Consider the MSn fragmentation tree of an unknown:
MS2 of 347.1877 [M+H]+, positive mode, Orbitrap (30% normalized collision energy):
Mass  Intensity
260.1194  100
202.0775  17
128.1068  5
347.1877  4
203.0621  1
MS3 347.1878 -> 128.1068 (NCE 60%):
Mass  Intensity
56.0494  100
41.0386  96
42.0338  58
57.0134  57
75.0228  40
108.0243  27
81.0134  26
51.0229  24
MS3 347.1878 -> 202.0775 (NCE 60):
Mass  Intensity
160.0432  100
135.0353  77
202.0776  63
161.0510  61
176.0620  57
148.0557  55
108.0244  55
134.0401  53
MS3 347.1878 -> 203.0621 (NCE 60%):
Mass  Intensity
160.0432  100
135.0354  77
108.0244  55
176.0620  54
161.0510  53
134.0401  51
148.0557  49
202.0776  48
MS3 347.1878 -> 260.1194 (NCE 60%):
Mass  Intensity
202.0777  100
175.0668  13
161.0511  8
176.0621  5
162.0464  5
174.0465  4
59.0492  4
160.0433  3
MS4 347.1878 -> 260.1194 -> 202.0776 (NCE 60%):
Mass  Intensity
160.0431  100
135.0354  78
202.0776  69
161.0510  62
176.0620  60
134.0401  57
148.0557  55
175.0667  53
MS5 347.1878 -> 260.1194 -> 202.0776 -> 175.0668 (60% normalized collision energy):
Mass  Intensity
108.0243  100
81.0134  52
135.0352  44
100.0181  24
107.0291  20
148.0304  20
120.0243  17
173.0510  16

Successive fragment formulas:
C18H24FN4O2+ -(C11H10FN3O)-> C7H14NO+
C18H24FN4O2+ -(C7H15NO2)-> C11H9FN3+
C18H24FN4O2+ -(C7H16N2O)-> C11H8FN2O+
C18H24FN4O2+ -(C4H9NO)-> C14H15FN3O+ -(C3H6O)-> C11H9FN3+ -(CHN)-> C10H8FN2+
- Formula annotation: C18H23FN4O2
- Proposed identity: 7-fluoro-2,3-dimethyl-N-[1-(morpholin-4-yl)propan-2-yl]quinoxaline-5-carboxamide
- Identify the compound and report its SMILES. Cc1nc2cc(F)cc(C(=O)NC(C)CN3CCOCC3)c2nc1C
